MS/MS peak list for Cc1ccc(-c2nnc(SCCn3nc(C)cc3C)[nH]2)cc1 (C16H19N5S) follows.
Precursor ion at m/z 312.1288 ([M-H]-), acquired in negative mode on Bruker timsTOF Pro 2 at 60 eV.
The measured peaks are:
tall, >30% | 95.062 [C5H7N2-], 158.072 [C9H8N3-]
medium, 5-30% | 190.045 [C9H8N3S-]
